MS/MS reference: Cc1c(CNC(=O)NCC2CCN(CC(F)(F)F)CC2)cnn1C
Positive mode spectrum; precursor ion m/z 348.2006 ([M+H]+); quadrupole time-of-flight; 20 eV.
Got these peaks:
peak 97.076 880 [C5H9N2+]
peak 109.077 999
peak 126.103 70 [C6H12N3+]
peak 180.101 30 [C8H13F3N+]
peak 223.106 424 [C9H14F3N2O+]
peak 252.133 99 [C10H17F3N3O+]
peak 348.201 69 [C15H25F3N5O+]
CCS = 173.9
